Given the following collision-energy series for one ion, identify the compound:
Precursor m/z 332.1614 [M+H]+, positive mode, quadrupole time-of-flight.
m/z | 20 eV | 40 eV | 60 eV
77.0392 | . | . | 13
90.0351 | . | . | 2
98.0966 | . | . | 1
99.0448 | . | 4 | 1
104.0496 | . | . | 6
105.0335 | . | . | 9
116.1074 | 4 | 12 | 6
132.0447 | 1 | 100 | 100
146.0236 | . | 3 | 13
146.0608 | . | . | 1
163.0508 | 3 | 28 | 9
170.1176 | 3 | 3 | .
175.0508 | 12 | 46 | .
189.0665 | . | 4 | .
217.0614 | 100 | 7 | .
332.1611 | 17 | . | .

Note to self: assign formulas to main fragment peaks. 217.0614 C11H9N2O3+, 175.0508 C9H7N2O2+, 163.0508 C8H7N2O2+, 146.0236 C8H4NO2+, 116.1074 C6H14NO+, 77.0392 C6H5+
Elemental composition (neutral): C17H21N3O4
Structure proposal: N1(C(=O)CCn2c(=O)[nH]c(=O)c3ccccc32)CCOC(CC)C1
What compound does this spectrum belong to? 1-[3-(2-ethylmorpholin-4-yl)-3-oxopropyl]-1,2,3,4-tetrahydroquinazoline-2,4-dione
